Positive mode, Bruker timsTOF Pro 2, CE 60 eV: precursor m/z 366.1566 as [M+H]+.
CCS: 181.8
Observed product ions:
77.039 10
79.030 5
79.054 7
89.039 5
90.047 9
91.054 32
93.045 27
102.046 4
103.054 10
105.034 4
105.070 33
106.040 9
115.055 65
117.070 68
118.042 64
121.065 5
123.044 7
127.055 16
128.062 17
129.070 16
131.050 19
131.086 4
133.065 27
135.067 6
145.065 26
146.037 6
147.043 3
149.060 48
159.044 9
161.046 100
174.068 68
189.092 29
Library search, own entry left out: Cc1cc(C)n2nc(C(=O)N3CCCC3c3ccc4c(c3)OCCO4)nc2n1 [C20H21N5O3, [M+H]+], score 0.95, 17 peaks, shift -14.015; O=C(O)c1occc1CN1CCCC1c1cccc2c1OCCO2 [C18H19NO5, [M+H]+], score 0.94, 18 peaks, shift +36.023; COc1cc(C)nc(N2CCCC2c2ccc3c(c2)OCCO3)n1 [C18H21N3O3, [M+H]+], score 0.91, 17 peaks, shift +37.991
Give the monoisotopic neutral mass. 365.1488
Composition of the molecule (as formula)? C19H19N5O3
What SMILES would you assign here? Cc1ccnc2nc(C(=O)N3CCCC3c3ccc4c(c3)OCCO4)nn12
